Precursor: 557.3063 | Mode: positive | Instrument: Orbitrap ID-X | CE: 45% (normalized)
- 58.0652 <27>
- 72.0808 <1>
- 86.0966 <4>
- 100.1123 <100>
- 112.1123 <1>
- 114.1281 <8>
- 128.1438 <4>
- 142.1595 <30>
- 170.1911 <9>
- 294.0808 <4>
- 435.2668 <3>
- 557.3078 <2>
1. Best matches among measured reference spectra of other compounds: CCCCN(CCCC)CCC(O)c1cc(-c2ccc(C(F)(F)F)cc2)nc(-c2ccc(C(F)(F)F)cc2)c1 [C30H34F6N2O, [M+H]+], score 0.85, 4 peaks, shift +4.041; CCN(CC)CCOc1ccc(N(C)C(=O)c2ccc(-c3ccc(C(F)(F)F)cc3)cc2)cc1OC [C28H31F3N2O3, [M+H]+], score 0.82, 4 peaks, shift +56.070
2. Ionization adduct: [M+H]+
3. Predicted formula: C31H44N2O5S
4. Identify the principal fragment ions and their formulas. 170.1911 C11H24N+, 142.1595 C9H20N+, 128.1438 C8H18N+, 114.1281 C7H16N+, 100.1123 C6H14N+
5. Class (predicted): Organooxygen compounds / Carbonyl compounds
6. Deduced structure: CCCCc1oc2ccc(NS(C)(=O)=O)cc2c1C(=O)c1ccc(OCCCN(CCCC)CCCC)cc1
7. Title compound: Dronedarone
